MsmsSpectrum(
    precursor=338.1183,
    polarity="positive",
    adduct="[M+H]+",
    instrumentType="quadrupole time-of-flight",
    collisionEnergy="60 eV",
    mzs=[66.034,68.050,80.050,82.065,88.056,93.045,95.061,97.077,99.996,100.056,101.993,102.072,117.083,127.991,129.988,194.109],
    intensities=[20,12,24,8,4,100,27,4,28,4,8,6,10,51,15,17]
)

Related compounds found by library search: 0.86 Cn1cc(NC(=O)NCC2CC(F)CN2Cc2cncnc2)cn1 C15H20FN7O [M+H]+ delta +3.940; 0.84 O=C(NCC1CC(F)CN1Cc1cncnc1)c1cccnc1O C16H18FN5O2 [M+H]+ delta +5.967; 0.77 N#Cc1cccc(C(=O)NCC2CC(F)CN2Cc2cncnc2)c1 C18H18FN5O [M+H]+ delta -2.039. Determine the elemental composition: C15H17ClFN5O. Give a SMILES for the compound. O=C(NCC1CC(F)CN1Cc1cncnc1)c1cc(Cl)c[nH]1.
